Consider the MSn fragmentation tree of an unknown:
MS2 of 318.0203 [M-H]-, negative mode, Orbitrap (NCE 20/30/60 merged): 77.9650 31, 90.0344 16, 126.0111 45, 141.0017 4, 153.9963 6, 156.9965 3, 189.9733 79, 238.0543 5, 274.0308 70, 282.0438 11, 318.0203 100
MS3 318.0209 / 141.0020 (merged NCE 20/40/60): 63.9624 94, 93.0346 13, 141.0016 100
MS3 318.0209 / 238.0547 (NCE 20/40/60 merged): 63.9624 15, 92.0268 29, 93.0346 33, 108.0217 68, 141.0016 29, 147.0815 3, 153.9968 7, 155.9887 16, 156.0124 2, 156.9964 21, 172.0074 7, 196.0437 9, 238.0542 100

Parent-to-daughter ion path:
C12H13ClNO5S-, minus C6H8ClNO3 gives C6H5O2S-
C12H13ClNO5S-, minus CHClO2 gives C11H12NO3S-
- Elemental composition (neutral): C12H14ClNO5S
- Enter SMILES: O=C(O)C1(O)CCCN(S(=O)(=O)c2ccccc2Cl)C1
